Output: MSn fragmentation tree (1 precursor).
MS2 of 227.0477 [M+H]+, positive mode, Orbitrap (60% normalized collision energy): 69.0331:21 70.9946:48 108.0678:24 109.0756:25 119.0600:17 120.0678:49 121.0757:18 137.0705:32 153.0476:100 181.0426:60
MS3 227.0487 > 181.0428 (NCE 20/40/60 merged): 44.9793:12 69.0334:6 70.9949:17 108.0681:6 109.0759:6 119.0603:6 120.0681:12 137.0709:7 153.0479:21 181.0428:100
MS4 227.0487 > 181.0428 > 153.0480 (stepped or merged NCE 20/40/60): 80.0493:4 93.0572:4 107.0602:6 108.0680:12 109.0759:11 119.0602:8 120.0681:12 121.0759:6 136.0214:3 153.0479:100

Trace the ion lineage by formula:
C9H11N2O3S+ -(CH2O2)-> C8H9N2OS+ -(CO)-> C7H9N2S+
Which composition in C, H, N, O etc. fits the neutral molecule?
C9H10N2O3S
Identify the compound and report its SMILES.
O=C(O)Cc1csc(N2CCCC2=O)n1
